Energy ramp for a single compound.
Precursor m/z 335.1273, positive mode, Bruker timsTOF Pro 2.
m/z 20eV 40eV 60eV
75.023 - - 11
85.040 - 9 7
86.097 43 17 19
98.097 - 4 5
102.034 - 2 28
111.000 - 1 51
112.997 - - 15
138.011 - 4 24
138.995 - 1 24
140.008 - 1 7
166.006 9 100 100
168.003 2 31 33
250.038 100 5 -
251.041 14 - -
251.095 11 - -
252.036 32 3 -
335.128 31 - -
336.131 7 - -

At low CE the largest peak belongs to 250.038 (C11H9ClN3O2+); by high CE, 166.006 (C8H5ClNO+) is largest.
Q: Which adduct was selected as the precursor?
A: [M+H]+
Q: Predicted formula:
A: C16H19ClN4O2
Q: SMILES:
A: Cc1noc(CNc2cc(Cl)ccc2C(=O)N2CCCCC2)n1
